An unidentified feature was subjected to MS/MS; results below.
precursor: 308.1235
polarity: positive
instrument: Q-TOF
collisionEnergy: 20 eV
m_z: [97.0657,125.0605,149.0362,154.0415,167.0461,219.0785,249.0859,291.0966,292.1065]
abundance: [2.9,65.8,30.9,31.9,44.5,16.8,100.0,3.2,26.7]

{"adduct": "[M+H]+", "neutral_mass": "307.1168", "precursor_ion": "C14H18N3O5+", "fragments": "292.1065 C14H16N2O5+, 291.0966 C14H15N2O5+, 249.0859 C12H13N2O4+, 167.0461 C7H7N2O3+, 125.0605 C7H9O2+", "neutral_losses": "H3N (ammonia) to 291.0966", "formula": "C14H17N3O5", "rdbe": "8", "groups": "carboxylic acid, amide, pyridine", "smiles": "NC(=O)CC1(NC(=O)c2cccc(C(=O)O)n2)CCOCC1"}
